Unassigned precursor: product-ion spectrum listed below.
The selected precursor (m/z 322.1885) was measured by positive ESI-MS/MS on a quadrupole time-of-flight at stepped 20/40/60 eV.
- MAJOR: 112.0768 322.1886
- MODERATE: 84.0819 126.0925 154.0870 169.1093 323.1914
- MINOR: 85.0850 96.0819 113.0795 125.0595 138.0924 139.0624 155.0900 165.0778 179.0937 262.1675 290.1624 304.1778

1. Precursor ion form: [M+H]+
2. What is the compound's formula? C15H23N5O3
3. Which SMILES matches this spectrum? COc1ncnc(N(C)C)c1NC(=O)C1CCCN(C(C)=O)C1
